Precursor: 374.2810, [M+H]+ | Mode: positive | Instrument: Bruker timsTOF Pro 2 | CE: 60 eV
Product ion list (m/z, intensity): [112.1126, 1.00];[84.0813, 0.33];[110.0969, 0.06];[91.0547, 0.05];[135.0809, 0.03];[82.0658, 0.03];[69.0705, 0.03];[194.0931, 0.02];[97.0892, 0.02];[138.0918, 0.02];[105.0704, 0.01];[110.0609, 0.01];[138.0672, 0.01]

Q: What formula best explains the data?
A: C22H35N3O2
Q: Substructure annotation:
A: amide, methoxy, tertiary amine, benzene ring, piperidine
Q: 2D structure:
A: CCN1CCC(N2CCC(C(=O)NCc3ccc(COC)cc3)CC2)CC1
